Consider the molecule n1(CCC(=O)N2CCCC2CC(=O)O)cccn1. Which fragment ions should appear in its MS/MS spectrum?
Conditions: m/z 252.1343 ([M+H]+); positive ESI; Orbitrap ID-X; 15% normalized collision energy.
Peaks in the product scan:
INTENSE | 123.0551 [C6H7N2O+], 166.0862 [C9H12NO2+], 184.0968 [C9H14NO3+], 252.1342 [C12H18N3O3+]
MODERATE | 124.0757 [C7H10NO+]
